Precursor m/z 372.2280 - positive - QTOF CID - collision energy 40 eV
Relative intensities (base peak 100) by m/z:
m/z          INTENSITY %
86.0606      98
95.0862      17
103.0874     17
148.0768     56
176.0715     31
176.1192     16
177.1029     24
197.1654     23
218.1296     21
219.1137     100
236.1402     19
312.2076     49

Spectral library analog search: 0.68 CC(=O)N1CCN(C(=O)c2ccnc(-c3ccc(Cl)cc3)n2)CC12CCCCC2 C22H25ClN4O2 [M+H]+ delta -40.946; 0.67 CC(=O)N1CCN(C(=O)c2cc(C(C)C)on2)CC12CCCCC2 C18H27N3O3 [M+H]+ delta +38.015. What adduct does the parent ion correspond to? [M+H]+. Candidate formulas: C21H29N3O3 (-0.5 ppm), C13H33N5O5S (+1.3 ppm), C14H35ClN5O2P (-2.6 ppm), C16H35FNO5P (-8.0 ppm), C15H35FN3O2PS (+9.6 ppm); 41 CHNOPSFCl formulas within 10 ppm. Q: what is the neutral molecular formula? C21H29N3O3. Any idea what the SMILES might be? CC(=O)Nc1cccc(CC(=O)N2CCN(C(C)=O)C3(CCCCC3)C2)c1.
